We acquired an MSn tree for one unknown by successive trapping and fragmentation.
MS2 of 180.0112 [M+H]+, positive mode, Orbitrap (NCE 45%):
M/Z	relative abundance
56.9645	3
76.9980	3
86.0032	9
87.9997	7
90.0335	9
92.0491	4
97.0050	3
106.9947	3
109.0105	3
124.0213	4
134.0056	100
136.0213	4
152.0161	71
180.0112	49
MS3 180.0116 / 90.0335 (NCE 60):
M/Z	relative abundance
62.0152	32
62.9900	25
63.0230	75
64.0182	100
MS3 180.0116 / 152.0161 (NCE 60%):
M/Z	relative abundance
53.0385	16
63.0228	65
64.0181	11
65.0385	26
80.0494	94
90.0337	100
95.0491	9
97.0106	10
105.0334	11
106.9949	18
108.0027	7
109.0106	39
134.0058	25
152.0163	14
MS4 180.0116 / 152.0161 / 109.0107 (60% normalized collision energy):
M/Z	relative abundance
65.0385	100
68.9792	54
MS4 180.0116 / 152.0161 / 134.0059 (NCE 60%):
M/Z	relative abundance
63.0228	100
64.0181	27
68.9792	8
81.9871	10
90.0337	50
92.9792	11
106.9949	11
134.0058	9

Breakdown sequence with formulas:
C8H6NO2S+, minus CO gives C7H6NOS+, minus CHNO gives C6H5S+
C8H6NO2S+, minus CO gives C7H6NOS+, minus H2O gives C7H4NS+
{"formula": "C8H5NO2S", "smiles": "O=C(O)c1nc2ccccc2s1", "name": "Benzothiazole-2-carboxylic acid"}
